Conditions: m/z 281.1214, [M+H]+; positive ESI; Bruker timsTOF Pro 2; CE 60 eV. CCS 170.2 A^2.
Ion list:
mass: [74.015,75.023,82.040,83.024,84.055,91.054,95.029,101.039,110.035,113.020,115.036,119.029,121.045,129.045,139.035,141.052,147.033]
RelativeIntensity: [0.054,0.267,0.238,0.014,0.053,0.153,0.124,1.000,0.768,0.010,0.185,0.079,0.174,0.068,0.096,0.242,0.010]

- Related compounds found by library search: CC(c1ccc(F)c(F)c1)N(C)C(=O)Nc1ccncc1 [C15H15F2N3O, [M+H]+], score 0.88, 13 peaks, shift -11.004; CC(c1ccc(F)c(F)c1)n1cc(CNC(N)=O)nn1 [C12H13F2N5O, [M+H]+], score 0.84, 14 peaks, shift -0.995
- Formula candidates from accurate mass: C13H14F2N4O (+2.0 ppm), C10H15F3N4O2 (-2.1 ppm), C16H13FN4 (+6.1 ppm), C12H18F2O5 (+6.8 ppm); 21 CHNOPSFCl formulas within 10 ppm
- Provide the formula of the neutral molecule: C13H14F2N4O
- Key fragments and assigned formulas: 141.052 C8H7F2+; 110.035 C4H4N3O+; 101.039 C8H5+; 82.040 C3H4N3+; 75.023 C6H3+
- Any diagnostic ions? 91.054 = benzyl/tropylium
- Contained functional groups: urea, benzene ring, pyrazole, aryl fluoride
- Propose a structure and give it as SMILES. CC(c1ccc(F)c(F)c1)N(C)C(=O)Nc1cn[nH]c1
- Putative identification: 1-[1-(3,4-difluorophenyl)ethyl]-1-methyl-3-(1H-pyrazol-4-yl)urea
